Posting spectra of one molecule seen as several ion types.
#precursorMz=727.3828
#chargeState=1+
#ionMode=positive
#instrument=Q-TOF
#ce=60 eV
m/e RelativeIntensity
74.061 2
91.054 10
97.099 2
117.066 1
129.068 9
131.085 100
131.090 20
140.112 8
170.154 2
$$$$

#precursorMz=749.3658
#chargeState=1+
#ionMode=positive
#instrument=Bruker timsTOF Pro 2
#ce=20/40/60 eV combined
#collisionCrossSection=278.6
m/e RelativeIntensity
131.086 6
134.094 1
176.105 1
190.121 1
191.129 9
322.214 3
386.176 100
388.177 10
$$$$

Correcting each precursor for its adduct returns 363.1878 from 727.3828 as [2M+H]+; 363.1883 from 749.3658 as [2M+Na]+.
formula	C20H29NO3S
fragments	from the [2M+H]+ precursor, 131.085 C10H11+, 91.054 C7H7+
smiles	CC1CCCCC1NC(=O)C(C)S(=O)(=O)Cc1ccccc1C1CC1
name	2-[(2-cyclopropylphenyl)methanesulfonyl]-N-(2-methylcyclohexyl)propanamide
